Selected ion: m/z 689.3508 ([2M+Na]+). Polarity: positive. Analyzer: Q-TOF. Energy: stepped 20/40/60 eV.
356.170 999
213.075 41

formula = C16H23N5O3
fragments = 356.170 C16H23N5NaO3+, 213.075 C9H10N4NaO+
groups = amide; methoxy; imidazole
smiles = o1c(-c2cn(C)cn2)nnc1C1(C)CN(C(=O)C(CCC)OC)C1
